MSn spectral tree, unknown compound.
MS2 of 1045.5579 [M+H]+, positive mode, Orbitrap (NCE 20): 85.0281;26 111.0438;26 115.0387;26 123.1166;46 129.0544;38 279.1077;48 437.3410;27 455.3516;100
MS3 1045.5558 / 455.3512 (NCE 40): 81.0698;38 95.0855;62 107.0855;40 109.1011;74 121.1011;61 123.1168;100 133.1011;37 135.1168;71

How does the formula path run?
C52H85O21+, minus C22H38O18 gives C30H47O3+
{"formula": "C52H84O21", "np_class": "Terpenoids; Triterpenoids", "smiles": "CC(C)=CC1CC(C)(O)C2C3CCC4C5(C)CCC(OC6OCC(O)C(OC7OC(CO)C(O)C(O)C7OC7OCC(O)C(O)C7O)C6OC6OC(C)C(O)C(O)C6O)C(C)(C)C5CCC4(C)C34COC2(C4)O1", "name": "Jujuboside B"}
